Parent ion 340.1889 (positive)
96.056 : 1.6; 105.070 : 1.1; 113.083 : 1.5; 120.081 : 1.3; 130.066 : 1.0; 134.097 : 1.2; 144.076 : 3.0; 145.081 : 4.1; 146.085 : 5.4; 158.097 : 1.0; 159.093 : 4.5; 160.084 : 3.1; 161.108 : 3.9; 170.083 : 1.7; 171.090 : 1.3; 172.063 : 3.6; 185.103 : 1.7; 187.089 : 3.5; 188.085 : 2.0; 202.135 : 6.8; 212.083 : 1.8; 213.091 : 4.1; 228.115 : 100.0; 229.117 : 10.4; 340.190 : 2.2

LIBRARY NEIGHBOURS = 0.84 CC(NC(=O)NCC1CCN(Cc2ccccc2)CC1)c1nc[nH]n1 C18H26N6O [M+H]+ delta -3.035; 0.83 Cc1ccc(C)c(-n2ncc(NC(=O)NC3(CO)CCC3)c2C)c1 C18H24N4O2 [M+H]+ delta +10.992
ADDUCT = [M+H]+
CANDIDATE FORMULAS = C14H22FN7O2 (-0.8 ppm), C17H21N7O (+2.6 ppm), C13H29N3O5S (-3.4 ppm), C22H23F2N (+5.2 ppm), C21H25NO3 (-5.4 ppm); 33 CHNOPSFCl formulas within 10 ppm
FORMULA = C17H21N7O
NAME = 3-[1-(3,5-dimethylphenyl)-3-methyl-1H-pyrazol-5-yl]-1-[1-(1H-1,2,4-triazol-3-yl)ethyl]urea
SMILES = Cc1cc(C)cc(-n2nc(C)cc2NC(=O)NC(C)c2nc[nH]n2)c1
INSTRUMENT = Bruker timsTOF Pro 2
COLLISION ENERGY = 20/40/60 eV combined
CCS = 183.7
